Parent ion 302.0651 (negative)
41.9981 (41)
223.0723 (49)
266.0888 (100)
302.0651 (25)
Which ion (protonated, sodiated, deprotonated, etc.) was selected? [M+Cl]-. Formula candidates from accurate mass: C12H20Cl2FN (+0.1 ppm), C5H13F4N5O3 (+0.9 ppm), C10H16ClF2N3O (+2.6 ppm), C8H15F2N5OS (-3.1 ppm), C10H13N5O4 (-4.0 ppm); 9 CHNOPSFCl formulas within 5 ppm. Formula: C10H13N5O4. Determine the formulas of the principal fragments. 266.0888 C10H12N5O4-, 223.0723 C10H11N2O4-, 41.9981 CNO-. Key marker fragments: 41.9981 = cyanate. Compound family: Pyrimidine nucleosides / Pyrimidine 2,3-dideoxyribonucleosides. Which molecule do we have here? zidovudine [azt]. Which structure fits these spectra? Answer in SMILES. Cc1cn(C2CC(N=[N+]=[N-])C(CO)O2)c(=O)[nH]c1=O. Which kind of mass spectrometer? Orbitrap ID-X. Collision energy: NCE 15/20/60 merged.
